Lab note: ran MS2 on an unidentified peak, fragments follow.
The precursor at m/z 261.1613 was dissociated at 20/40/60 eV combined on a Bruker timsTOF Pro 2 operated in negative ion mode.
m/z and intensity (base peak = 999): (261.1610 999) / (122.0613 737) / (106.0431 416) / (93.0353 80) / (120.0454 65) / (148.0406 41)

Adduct [M-H]- -> M = 261.1613 + 1.0073 = 262.1686 Da
Entry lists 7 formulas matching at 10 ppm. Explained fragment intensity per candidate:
C8H22N8S -0.9 ppm, 0%
C15H22N2O2 +1.7 ppm, 63%
C13H27O3P -4.6 ppm, 0%
C10H23ClN6 +5.0 ppm, 37%
C8H19FN8O +7.6 ppm, 55%
C15H22N2O2 is favoured by the fragmentation data (+1.7 ppm; RDBE 6).
Interpreting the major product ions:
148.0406 C8H6NO2-, loss of C7H15N
122.0613 C7H8NO-, loss of C8H13NO
120.0454 C7H6NO-, loss of C8H15NO
106.0431 C7H6O-, loss of C8H15N2O
93.0353 C6H5O-, loss of C9H16N2O
The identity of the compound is CC(C)C1(CNC(=O)NCc2cccc(O)c2)CC1, formula C15H22N2O2.
